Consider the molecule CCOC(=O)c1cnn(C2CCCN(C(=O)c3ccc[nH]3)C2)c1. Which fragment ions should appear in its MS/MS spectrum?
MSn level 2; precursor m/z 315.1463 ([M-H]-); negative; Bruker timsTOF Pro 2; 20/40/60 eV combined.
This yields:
315.1461 9 C16H19N4O3-
175.0877 4 C10H11N2O-
139.0513 100 C6H7N2O2-
111.0204 24 C4H3N2O2-
67.0304 9 C3H3N2-
Ion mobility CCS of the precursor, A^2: 175.0
